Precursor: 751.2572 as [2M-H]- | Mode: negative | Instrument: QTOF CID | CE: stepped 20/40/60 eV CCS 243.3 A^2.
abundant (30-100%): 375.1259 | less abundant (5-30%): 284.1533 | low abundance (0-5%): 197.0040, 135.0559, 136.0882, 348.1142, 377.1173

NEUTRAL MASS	376.1318
PRECURSOR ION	C32H39N12O6S2-
FRAGMENTS	135.0559 C7H7N2O-
FORMULA	C16H20N6O3S
RDBE	10
GROUPS	tertiary amine, sulfonamide, pyridine, piperazine, imidazole
SMILES	CCN1CCN(S(=O)(=O)c2cnc3onc(C)c3c2)CC1c1ncc[nH]1
NAME	1-ethyl-2-(1H-imidazol-2-yl)-4-({3-methyl-[1,2]oxazolo[5,4-b]pyridin-5-yl}sulfonyl)piperazine
